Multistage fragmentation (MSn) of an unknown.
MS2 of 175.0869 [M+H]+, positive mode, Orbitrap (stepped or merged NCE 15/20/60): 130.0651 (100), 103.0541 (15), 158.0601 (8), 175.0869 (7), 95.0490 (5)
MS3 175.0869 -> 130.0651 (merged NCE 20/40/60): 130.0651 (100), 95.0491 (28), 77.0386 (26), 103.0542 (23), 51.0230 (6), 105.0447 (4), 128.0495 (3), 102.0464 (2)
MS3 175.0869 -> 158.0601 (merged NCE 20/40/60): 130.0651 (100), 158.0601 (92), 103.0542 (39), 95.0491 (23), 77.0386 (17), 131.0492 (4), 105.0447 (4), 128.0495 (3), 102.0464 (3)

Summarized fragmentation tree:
C10H11N2O+ -(CH3NO)-> C9H8N+
C10H11N2O+ -(H3N)-> C10H8NO+
{"formula": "C10H10N2O", "class": "Indoles", "np_class": "Alkaloids / Tryptophan alkaloids", "smiles": "NC(=O)Cc1c[nH]c2ccccc12", "name": "indole-3-acetamide", "reported_from": "Pseudomonas savastanoi, Arabidopsis thaliana"}
